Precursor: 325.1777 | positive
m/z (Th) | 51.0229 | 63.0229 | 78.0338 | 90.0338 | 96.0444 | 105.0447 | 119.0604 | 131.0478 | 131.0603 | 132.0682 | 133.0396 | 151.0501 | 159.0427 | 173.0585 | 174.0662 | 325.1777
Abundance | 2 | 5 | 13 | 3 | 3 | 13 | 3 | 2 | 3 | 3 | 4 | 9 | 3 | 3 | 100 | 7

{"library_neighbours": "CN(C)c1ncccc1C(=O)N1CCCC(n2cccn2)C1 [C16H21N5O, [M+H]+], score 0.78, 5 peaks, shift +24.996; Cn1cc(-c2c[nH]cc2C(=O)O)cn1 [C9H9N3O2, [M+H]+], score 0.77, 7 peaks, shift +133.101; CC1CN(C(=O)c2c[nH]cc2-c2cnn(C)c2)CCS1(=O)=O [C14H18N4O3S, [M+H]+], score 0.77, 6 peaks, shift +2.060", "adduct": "[M+H]+", "candidate_formulas": "C9H22ClFN10 (+0.9 ppm), C17H20N6O (+1.7 ppm), C16H24F4O2 (-2.5 ppm), C16H30ClFOS (+4.4 ppm); 19 CHNOPSFCl formulas within 5 ppm", "formula": "C17H20N6O", "smiles": "Cc1cc(NC(=O)N2CCCC(c3cn[nH]c3)C2)cn2ccnc12", "instrument": "Orbitrap ID-X, MSn scans merged into one pseudo-MS2", "collision_energy": "NCE 20/30/40/60 merged"}
